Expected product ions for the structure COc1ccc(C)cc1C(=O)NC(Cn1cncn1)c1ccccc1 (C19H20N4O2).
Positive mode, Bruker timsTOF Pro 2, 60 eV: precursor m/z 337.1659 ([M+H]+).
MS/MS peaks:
INTENSE: 91.0551 [C7H7+], 106.0421, 149.0602 [C9H9O2+]
MODERATE: 77.0399 [C6H5+], 78.0475 [C6H6+], 105.0341 [C7H5O+], 134.0367
FAINT: 93.0708 [C7H9+], 103.0547 [C8H7+], 119.0496 [C8H7O+], 121.0659 [C8H9O+]
Ion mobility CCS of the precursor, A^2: 180.8
